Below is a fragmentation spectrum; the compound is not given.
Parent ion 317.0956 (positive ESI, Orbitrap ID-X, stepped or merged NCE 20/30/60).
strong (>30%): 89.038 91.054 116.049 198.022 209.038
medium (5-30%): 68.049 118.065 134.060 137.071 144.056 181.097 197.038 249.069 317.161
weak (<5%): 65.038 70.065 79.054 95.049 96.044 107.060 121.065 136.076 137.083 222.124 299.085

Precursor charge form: [M+H]+. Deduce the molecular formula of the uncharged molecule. C16H16N2O3S. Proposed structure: Cc1cccc(S(=O)(=O)N2CC3C4C=CC(O4)C3C2)c1C#N.
